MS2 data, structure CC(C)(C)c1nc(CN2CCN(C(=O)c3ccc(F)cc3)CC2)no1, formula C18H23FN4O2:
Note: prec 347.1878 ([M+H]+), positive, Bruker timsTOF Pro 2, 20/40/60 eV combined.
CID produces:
strong (>30%): 123.0251 [C7H4FO+] 221.1095 [C12H14FN2O+]
medium (5-30%): 95.0299 [C6H4F+] 166.0671 [C9H9FNO+] 347.1885 [C18H24FN4O2+]
weak (<5%): 75.0234 [C6H3+] 192.0822 [C11H11FNO+]
